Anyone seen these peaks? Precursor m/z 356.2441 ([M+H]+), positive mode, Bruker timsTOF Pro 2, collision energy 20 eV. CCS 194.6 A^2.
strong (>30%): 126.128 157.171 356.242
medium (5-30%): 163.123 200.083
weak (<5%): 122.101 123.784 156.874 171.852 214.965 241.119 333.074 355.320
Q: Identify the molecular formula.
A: C20H29N5O
Q: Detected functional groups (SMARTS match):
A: tertiary amine, urea, benzene ring, piperidine, imidazole
Q: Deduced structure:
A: CCN1CCC(N(C)C(=O)NCc2ccccc2-n2ccnc2)C(C)C1
